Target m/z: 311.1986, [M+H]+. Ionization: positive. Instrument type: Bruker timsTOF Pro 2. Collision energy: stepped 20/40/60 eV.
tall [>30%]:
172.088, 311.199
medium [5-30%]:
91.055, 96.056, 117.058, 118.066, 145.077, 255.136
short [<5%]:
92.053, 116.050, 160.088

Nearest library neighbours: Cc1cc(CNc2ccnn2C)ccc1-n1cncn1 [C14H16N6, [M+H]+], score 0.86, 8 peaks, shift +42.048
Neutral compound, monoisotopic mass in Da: 310.1906
Write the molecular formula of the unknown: C17H22N6
Identify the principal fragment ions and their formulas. 255.136 C13H15N6+, 172.088 C10H10N3+, 160.088 C9H10N3+, 118.066 C8H8N+, 117.058 C8H7N+, 96.056 C4H6N3+, 91.055 C7H7+
Predicted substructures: benzene ring, pyrazole
Output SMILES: Cc1cc(CNc2ccnn2CC(C)C)ccc1-n1cncn1
